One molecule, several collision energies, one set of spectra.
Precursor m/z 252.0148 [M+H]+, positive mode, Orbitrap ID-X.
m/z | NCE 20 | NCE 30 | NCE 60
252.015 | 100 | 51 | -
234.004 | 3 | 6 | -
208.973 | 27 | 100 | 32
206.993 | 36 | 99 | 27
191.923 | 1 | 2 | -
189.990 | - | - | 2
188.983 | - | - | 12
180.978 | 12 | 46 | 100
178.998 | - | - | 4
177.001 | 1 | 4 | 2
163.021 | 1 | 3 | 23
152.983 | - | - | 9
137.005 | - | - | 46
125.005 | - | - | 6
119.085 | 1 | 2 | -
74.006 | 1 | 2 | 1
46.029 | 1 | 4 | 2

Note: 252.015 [C11H10NO2S2+] is the top peak at low CE, replaced by 180.978 [C8H5OS2+] once the energy is high.
Give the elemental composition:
C11H9NO2S2
What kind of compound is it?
1-benzothiophenes
Best-matching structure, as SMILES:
O=C1NCCSc2c1sc1ccc(O)cc21
Best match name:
kb NB 142-70
